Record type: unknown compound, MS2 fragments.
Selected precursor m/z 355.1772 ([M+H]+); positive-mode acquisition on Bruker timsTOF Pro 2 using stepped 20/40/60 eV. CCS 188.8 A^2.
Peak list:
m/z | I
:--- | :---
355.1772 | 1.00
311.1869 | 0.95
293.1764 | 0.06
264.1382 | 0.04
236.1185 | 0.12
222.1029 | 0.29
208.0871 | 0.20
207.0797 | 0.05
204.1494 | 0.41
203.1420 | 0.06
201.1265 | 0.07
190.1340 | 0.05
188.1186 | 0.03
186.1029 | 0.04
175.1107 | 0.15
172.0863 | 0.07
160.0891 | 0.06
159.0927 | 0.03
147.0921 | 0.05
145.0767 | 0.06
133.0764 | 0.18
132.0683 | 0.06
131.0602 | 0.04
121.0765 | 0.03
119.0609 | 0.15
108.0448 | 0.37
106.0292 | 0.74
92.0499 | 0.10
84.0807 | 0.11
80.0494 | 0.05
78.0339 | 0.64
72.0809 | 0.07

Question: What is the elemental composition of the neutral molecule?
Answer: C19H22N4O3
Question: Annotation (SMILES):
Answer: CCN1CCN(c2ccccc2NC(=O)c2ccc(C(=O)O)nc2)CC1
Question: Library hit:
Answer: 5-{[2-(4-ethylpiperazin-1-yl)phenyl]carbamoyl}pyridine-2-carboxylic acid
